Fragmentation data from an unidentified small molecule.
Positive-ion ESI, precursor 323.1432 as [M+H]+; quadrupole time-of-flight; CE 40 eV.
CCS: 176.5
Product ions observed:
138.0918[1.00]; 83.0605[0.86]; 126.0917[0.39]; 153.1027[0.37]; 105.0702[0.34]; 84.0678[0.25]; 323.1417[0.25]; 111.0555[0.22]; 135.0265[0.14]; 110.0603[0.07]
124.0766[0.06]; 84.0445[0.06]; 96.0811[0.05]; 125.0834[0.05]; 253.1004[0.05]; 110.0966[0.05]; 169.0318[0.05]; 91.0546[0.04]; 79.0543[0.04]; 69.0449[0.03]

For [M+H]+ the neutral molecule weighs 323.1432 - 1.0073 = 322.1359.
45 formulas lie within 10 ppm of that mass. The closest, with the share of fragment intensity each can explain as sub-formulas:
C16H22N2O3S +2.5 ppm, 92%
C10H23N6O2PS +5.7 ppm, 94%
C9H19FN8O2S +7.3 ppm, 94%
Result: C16H22N2O3S (+2.5 ppm, RDBE 7). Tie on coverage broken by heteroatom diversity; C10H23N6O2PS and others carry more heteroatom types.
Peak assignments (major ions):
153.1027 C8H13N2O+, loss of C8H10O2S
138.0918 C8H12NO+, loss of C8H11NO2S
135.0265 C8H7S+, loss of C8H16N2O3
126.0917 C7H12NO+, loss of C9H11NO2S
111.0555 C5H7N2O+, loss of C11H16O2S
110.0603 C6H8NO+, loss of C10H15NO2S
105.0702 C8H9+, loss of C8H14N2O3S
84.0678 C4H8N2+, loss of C12H15O3S
83.0605 C4H7N2+, loss of C12H16O3S
With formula C16H22N2O3S, the structure that explains the spectrum is CCc1ccccc1S(=O)(=O)NCc1oc(C(C)C)nc1C.
